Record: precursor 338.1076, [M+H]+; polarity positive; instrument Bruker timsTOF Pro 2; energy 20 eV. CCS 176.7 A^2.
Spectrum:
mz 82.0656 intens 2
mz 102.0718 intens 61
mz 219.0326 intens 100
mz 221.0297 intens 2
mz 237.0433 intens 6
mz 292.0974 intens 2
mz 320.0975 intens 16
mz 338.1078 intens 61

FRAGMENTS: 320.0975 C16H16ClFN3O+, 102.0718 C5H9FN+
FORMULA: C16H17ClFN3O2
RDBE: 9
GROUPS: amide; alcohol; benzene ring; pyrrolidine; pyrazole; aryl chloride
SMILES: Cc1cn(-c2ccccc2Cl)nc1C(=O)N1CC(F)CC1CO
NAME: [(2S,4S)-1-[1-(2-chlorophenyl)-4-methyl-1H-pyrazole-3-carbonyl]-4-fluoropyrrolidin-2-yl]methanol
